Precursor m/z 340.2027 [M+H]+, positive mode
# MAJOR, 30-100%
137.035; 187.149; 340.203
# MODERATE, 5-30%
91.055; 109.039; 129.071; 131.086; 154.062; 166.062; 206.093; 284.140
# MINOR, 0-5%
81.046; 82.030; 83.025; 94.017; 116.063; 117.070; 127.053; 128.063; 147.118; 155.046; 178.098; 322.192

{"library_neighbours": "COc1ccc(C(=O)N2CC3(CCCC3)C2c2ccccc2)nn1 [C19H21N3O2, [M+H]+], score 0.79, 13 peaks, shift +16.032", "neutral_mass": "339.1947", "formula": "C20H25N3O2", "precursor_ion": "C20H26N3O2+", "diagnostic_ions": "91.055 = benzyl/tropylium", "name": "3-[2-(4-tert-butylphenyl)pyrrolidine-1-carbonyl]-6-methoxypyridazine", "smiles": "COc1ccc(C(=O)N2CCCC2c2ccc(C(C)(C)C)cc2)nn1", "instrument": "Bruker timsTOF Pro 2", "collision_energy": "stepped 20/40/60 eV", "ccs": "182.5"}
